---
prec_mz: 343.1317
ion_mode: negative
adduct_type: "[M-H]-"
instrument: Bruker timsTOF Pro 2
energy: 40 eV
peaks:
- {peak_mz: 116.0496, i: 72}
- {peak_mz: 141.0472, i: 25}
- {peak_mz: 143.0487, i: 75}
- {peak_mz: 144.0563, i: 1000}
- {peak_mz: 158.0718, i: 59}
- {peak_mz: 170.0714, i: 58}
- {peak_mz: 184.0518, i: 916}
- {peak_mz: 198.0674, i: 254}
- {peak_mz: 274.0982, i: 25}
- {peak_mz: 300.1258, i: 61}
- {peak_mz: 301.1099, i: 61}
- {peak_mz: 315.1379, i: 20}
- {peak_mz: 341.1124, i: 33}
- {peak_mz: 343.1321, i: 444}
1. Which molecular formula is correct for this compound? C19H16N6O
2. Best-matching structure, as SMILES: Cn1ccnc1-c1cccc(NC(=O)c2cccc(-c3ncn[nH]3)c2)c1
3. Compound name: N-[3-(1-methyl-1H-imidazol-2-yl)phenyl]-3-(1H-1,2,4-triazol-5-yl)benzamide
